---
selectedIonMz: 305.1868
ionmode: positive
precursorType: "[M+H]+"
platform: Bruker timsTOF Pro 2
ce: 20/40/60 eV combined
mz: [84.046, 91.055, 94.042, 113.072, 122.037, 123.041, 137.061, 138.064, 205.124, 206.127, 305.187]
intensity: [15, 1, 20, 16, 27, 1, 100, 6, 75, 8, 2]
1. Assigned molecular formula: C17H24N2O3
2. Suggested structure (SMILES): COc1ccc(CNC(=O)N2CCC2)cc1OC1CCCC1
